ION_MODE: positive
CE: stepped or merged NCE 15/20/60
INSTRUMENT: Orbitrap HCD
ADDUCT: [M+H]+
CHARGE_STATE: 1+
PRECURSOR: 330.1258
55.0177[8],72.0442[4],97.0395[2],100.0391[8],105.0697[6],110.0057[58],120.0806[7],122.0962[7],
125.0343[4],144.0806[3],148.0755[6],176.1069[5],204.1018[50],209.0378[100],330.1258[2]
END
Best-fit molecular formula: C17H19N3O2S
Count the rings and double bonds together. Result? 10
2D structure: Cc1ccc(NC(=O)CCC(=O)NN=Cc2cccs2)cc1C
